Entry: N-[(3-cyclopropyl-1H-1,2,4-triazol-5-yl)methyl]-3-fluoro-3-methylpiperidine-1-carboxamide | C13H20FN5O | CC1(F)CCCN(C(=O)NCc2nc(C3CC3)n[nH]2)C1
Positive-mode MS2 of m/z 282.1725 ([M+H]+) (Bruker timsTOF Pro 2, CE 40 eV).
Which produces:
strong (>30%): 144.083 122.072 98.097
medium (5-30%): 165.078 118.103 96.082 81.071 79.055 68.051
weak (<5%): 124.076 102.036 73.046 70.067
